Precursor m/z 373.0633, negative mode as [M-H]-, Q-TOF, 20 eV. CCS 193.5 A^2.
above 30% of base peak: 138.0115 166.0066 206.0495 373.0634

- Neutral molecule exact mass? 374.0701
- formula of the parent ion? C18H15Cl2N4O-
- Which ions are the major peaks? 206.0495 C10H9ClN3-; 166.0066 C8H5ClNO-; 138.0115 C7H5ClN-
- Which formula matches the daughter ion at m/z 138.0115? C7H5ClN-
- Assign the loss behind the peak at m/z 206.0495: C8H6ClNO
- Which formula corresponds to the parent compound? C18H16Cl2N4O
- Count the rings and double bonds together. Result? 12
- Annotated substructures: amide; benzene ring; pyridine; pyrazole; aryl chloride
- Annotation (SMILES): Cc1cc(C)n(-c2ccc(Cl)c(C(=O)NCc3ccc(Cl)cc3)n2)n1
